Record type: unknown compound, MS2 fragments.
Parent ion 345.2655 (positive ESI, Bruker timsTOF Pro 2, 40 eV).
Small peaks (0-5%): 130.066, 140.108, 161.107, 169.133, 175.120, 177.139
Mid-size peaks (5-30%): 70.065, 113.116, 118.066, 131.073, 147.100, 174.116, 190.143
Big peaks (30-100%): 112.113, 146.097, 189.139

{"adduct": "[M+H]+", "formula": "C20H32N4O", "smiles": "c1cccc(N2CCN(C)CC2)c1CNC(=O)CN1CCC(C)CC1"}
